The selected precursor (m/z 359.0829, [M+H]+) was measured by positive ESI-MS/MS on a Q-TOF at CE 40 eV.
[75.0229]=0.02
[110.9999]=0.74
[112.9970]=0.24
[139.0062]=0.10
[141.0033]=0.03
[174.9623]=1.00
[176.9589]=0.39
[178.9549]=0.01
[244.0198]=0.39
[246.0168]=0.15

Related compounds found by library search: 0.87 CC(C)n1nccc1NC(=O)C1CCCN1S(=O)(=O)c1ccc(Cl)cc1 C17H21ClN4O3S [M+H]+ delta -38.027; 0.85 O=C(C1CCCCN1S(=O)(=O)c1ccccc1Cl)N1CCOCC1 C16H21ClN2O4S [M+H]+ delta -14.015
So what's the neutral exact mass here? 358.0754
Empirical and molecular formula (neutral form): C15H19ClN2O4S
Product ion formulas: 244.0198 C10H11ClNO2S+, 174.9623 C6H4ClO2S+, 110.9999 C6H4Cl+
Resolved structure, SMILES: O=C(C1CCCN1S(=O)(=O)c1ccc(Cl)cc1)N1CCOCC1
